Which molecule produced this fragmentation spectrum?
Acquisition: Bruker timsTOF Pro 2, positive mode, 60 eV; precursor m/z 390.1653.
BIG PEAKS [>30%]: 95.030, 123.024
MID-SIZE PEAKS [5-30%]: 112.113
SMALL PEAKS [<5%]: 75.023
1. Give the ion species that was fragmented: [M+H]+
2. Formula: C20H24FN3O2S
3. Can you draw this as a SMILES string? Cc1cc(NC(=O)c2cccc(F)c2)sc1C(=O)NCCC1CCCNC1
